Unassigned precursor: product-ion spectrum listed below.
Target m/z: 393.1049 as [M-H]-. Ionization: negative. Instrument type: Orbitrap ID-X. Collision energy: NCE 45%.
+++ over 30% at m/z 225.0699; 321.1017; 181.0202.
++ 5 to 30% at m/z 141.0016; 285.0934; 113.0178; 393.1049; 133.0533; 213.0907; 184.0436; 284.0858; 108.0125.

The [M-H]- assignment implies a neutral mass of 393.1049 + 1.0073 = 394.1122 Da.
We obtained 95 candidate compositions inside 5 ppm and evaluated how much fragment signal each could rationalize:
C14H20F2N4O5S -0.2 ppm, 100%
C11H23N8O2PS2 -0.3 ppm, 100%
C10H19FN10O2S2 +1.0 ppm, 100%
C17H22N4O3S2 -2.9 ppm, 100%
Candidate C17H22N4O3S2 preferred (-2.9 ppm, RDBE 9); candidates such as C14H20F2N4O5S achieve the same coverage only with more heteroatom kinds.
Subformula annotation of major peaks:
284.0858 C15H14N3OS-, loss of C2H7NO2S
225.0699 C10H13N2O2S-, loss of C7H8N2OS
184.0436 C8H10NO2S-, loss of C9H11N3OS
181.0202 C8H7NO2S-, loss of C9H14N3OS
113.0178 C4H5N2S-, loss of C13H16N2O3S
108.0125 C2H6NO2S-, loss of C15H15N3OS
Annotated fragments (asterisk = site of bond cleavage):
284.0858 *c1ccc(N2CCCC2)c(C(=O)Nc2ncc(C)s2)c1
184.0436 *c1ccc(S(=O)(=O)N(C)C)cc1*
181.0202 *c1ccc(S(=O)(=O)N(C)C)cc1*
113.0178 *Nc1ncc(C)s1
Final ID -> Cc1cnc(NC(=O)c2cc(S(=O)(=O)N(C)C)ccc2N2CCCC2)s1 | C17H22N4O3S2
Some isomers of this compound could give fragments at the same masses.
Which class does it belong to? Organoheterocyclic compounds > Pyrrolidines > Phenylpyrrolidines
